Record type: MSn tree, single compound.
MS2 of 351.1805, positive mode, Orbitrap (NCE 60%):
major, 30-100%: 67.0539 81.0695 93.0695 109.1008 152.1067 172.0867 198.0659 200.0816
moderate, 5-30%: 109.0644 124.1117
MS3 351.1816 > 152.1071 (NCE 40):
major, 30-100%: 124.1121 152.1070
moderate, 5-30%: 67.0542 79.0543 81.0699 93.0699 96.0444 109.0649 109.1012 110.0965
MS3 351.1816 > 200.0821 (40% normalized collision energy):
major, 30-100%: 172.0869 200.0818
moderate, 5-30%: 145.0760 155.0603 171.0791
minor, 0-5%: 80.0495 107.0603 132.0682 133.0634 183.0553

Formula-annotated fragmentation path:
C20H23N4O2+ -(C11H9N3O)-> C9H14NO+
C20H23N4O2+ -(C9H13NO)-> C11H10N3O+
PRECURSOR_TYPE: [M+H]+. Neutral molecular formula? C20H22N4O2. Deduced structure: O=C(CC1CC2CCC(C1)N2)Nc1ccc2nc(-c3ccco3)[nH]c2c1.
